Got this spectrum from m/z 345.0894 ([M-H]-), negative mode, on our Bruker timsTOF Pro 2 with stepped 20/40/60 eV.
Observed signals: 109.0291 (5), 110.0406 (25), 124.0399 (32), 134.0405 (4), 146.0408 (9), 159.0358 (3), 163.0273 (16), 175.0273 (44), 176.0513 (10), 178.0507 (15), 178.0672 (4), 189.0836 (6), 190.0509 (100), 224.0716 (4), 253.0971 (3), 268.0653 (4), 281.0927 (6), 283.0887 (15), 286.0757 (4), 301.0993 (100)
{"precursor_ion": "C17H14FN2O5-", "fragments": "301.0993 C16H14FN2O3-; 190.0509 C10H8NO3-; 175.0273 C9H5NO3-; 124.0399 C6H6NO2-; 110.0406 C6H5FN-", "formula": "C17H15FN2O5", "rdbe": "11", "smiles": "CN(C(=O)c1ccc(C(=O)O)o1)C1CCN(c2ccccc2F)C1=O", "name": "5-{[1-(2-fluorophenyl)-2-oxopyrrolidin-3-yl](methyl)carbamoyl}furan-2-carboxylic acid"}
